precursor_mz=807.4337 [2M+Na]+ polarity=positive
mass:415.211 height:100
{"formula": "C23H28N4O2", "fragments": "415.211 C23H28N4NaO2+", "instrument": "Bruker timsTOF Pro 2", "collision_energy": "40 eV", "ccs": "287.4"}
